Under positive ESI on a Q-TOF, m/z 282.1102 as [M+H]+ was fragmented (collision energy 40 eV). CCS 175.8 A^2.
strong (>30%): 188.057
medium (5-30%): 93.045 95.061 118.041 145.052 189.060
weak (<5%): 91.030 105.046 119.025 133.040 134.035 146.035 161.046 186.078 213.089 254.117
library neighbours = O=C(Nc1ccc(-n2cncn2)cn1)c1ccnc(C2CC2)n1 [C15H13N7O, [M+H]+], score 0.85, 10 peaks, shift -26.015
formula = C13H11N7O
fragments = 188.057 C8H6N5O+, 145.052 C7H5N4+, 134.035 C6H4N3O+, 118.041 C6H4N3+, 95.061 C5H7N2+, 93.045 C5H5N2+, 91.030 C5H3N2+
name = 2-methyl-N-[5-(1H-1,2,4-triazol-1-yl)pyridin-2-yl]pyrimidine-4-carboxamide
smiles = Cc1nccc(C(=O)Nc2ccc(-n3cncn3)cn2)n1
